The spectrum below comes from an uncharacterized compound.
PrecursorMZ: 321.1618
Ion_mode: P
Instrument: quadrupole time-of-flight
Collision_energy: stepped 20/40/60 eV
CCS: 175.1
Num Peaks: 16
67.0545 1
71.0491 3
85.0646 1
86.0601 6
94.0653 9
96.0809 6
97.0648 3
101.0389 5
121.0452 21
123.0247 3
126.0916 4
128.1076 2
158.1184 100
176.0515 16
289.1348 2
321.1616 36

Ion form [M+H]+; neutral M computed as 321.1618 - 1.0073 = 320.1545.
10 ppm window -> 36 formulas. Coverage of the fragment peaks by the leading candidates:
C17H21FN2O3 +2.8 ppm, 100%
C17H24N2O2S -4.1 ppm, 77%
C11H22FN6O2P +6.0 ppm, 89%
C20H20N2O2 +6.4 ppm, 78%
C10H18F2N8O2 +7.6 ppm, 89%
Fragments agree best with C17H21FN2O3, which has 8 rings plus double bonds and a +2.8 ppm error.
Fragment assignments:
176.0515 C10H7FNO+, loss of C7H15NO2
158.1184 C8H16NO2+, loss of C9H6FNO
126.0916 C7H12NO+, loss of C10H10FNO2
96.0809 C6H10N+, loss of C11H12FNO3
94.0653 C6H8N+, loss of C11H14FNO3
86.0601 C4H8NO+, loss of C13H14FNO2
71.0491 C4H7O+, loss of C13H15FN2O2
Substructure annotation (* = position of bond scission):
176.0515 *Cc1ncc(-c2ccccc2F)o1
158.1184 *CN1CC(OC)CC1COC
Answer: C17H21FN2O3, COCC1CC(OC)CN1Cc1ncc(-c2ccccc2F)o1
